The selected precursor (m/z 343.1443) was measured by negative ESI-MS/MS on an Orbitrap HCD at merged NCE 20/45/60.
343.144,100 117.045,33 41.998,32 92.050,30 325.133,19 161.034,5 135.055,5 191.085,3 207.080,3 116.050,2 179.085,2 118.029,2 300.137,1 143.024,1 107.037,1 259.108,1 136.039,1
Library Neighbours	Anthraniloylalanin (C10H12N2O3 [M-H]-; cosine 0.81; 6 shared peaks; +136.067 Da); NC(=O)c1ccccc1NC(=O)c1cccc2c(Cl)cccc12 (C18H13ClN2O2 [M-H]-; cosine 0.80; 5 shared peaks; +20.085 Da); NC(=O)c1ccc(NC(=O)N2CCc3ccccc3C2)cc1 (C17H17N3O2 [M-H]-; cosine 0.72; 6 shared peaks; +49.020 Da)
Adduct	[M-H]-
Neutral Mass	344.1525
Formula	C22H20N2O2
Fragments	325.133 C22H17N2O-, 161.034 C8H5N2O2-, 117.045 C7H5N2-, 92.050 C6H6N-, 41.998 CNO-
Rdbe	14
Smiles	NC(=O)c1ccccc1NC(=O)c1ccccc1CCc1ccccc1
